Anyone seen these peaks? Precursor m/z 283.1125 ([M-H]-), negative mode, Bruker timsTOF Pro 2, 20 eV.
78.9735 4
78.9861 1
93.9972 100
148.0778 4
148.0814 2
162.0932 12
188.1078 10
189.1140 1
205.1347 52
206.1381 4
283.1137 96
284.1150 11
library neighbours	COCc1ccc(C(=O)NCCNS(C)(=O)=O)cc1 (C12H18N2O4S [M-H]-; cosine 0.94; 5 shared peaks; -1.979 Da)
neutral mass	284.1195
candidate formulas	C13H20N2O3S (+1.1 ppm), C18H17FO2 (-5.2 ppm), C13H23ClF2S (+7.3 ppm); 31 CHNOPSFCl formulas within 10 ppm
formula	C13H20N2O3S
fragments	205.1347 C12H17N2O-, 188.1078 C12H14NO-, 162.0932 C10H12NO-, 148.0778 C9H10NO-, 93.9972 CH4NO2S-, 78.9735 HNO2S-
rdbe	5
smiles	Cc1ccc2c(c1)OC(C)CN2CCNS(C)(=O)=O
